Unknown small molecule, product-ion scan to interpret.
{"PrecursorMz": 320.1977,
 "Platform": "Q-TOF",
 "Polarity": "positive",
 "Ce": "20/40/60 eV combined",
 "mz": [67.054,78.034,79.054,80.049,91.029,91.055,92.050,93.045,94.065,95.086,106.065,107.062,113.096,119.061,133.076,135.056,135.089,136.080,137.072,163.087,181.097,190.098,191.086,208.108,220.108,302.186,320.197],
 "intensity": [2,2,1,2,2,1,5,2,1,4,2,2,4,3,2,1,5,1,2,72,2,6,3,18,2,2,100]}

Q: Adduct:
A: [M+H]+
Q: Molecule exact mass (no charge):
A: 319.1896
Q: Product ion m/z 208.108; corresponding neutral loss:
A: C7H12O
Q: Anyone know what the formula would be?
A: C17H25N3O3
Q: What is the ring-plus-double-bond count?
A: 7
Q: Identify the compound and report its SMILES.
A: n1ccc(N2CCOCC2)cc1C(=O)NCC1(C)CCCCO1
